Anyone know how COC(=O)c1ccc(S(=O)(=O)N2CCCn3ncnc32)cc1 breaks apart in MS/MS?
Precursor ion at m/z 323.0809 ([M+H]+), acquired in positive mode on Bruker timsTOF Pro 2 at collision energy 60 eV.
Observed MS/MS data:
minor (up to 5%): 69.032
moderate (5 to 30%): 70.040 [C2H4N3+], 82.040 [C3H4N3+], 84.055 [C3H6N3+], 96.056 [C4H6N3+], 97.064, 109.051 [C4H5N4+]
major (over 30%): 123.067 [C5H7N4+]
CCS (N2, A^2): 171.0
